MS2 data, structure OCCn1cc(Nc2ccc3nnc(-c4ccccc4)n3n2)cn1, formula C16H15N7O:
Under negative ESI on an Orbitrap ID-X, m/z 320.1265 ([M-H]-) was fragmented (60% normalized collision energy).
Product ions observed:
64.019:6 67.030:3 92.025:3 105.045:3 116.025:3 116.050:8 140.050:3 167.061:18 168.056:4 195.067:100 210.078:4 236.093:4
